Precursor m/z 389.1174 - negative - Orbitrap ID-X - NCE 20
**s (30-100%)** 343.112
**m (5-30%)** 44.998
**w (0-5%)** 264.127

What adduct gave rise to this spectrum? [M+HCOO]-. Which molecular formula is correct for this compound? C18H20N2O3S. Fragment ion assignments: 343.112 C18H19N2O3S-, 264.127 C17H16N2O-. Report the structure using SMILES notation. CCc1ccc(NC(=O)c2ccc3c(c2)CCN3S(C)(=O)=O)cc1.
